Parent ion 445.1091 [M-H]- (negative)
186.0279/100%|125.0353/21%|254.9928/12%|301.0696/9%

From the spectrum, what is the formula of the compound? C22H15F5N4O. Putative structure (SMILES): c1cc(C(=O)NCc2ccc(F)cc2F)ccc1Cn1c(C(F)(F)F)nc2cccnc21. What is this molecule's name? N-[(2,4-DIFLUOROPHENYL)METHYL]-4-{[2-(TRIFLUOROMETHYL)-3H-IMIDAZO[4,5-B]PYRIDIN-3-YL]METHYL}BENZAMIDE. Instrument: Orbitrap ID-X. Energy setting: NCE 20/30/60 merged.
